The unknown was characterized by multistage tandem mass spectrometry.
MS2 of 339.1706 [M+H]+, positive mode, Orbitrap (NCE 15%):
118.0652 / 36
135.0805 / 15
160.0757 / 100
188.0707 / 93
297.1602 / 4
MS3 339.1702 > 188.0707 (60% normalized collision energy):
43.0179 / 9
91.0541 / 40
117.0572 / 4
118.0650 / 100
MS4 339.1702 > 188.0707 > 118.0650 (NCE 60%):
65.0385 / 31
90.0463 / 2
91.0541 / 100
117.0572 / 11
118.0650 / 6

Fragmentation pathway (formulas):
C20H23N2O3+ -(C9H13NO)-> C11H10NO2+ -(C3H2O2)-> C8H8N+
- Proposed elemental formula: C20H22N2O3
- Assigned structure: COc1cc(C)cc(CNC(=O)C2Cc3ccccc3N2C(C)=O)c1
